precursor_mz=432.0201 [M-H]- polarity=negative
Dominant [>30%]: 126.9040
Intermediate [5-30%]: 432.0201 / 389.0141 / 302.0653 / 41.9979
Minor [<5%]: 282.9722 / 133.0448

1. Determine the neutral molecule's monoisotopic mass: 433.0287
2. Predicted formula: C18H16IN3O2
3. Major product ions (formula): 389.0141 C17H14IN2O-; 126.9040 I-; 41.9979 CNO-
4. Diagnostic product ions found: 126.9040 = iodide; 41.9979 = cyanate
5. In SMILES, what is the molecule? COc1cccc(Nc2c(C(N)=O)cnc3c(C)cc(I)cc23)c1
6. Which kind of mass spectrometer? Orbitrap ID-X
7. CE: stepped or merged NCE 20/30/60
